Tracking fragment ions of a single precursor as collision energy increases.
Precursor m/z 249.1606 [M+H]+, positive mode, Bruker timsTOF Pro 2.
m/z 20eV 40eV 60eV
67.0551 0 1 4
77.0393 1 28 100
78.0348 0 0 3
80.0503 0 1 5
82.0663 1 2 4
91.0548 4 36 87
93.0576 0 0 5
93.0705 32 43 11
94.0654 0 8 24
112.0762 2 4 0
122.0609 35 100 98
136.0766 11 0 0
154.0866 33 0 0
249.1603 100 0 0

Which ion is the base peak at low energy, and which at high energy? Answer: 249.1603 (C14H21N2O2+) and 77.0393 (C6H5+), respectively.
Fragment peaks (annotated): 154.0866 C8H12NO2+, 136.0766 C8H10NO+, 122.0609 C7H8NO+, 94.0654 C6H8N+, 93.0705 C7H9+, 91.0548 C7H7+, 77.0393 C6H5+. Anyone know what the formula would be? C14H20N2O2. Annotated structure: Cc1ccc(C(=O)N2C3CCC2CC(O)C3)n1C.
